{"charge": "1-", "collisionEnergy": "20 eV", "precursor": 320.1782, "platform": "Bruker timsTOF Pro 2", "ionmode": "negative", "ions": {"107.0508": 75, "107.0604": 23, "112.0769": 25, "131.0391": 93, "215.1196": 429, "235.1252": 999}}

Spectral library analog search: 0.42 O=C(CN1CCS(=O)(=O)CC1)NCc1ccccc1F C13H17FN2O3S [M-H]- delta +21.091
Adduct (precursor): [M-H]-
What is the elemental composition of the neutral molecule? C17H24FN3O2
Identify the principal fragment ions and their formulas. 235.1252 C13H16FN2O-; 107.0508 C7H7O-
Tentative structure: CC(C)NC(=O)N1CCCC(C(=O)NCc2ccccc2F)C1
Any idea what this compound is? N3-[(2-fluorophenyl)methyl]-N1-(propan-2-yl)piperidine-1,3-dicarboxamide
